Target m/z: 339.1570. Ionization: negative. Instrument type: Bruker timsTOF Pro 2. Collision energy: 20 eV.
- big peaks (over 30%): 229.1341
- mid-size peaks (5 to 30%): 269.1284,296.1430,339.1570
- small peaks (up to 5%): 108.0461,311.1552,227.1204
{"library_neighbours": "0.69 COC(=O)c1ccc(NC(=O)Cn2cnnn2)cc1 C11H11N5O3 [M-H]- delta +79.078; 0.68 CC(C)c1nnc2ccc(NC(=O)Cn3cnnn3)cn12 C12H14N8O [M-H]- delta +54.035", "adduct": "[M-H]-", "formula": "C17H20N6O2", "fragments": "269.1284 C16H17N2O2-, 229.1341 C14H17N2O-, 108.0461 C6H6NO-", "smiles": "O=C(NC1CC1)c1ccc(CN(C(=O)Cn2cnnn2)C2CC2)cc1"}
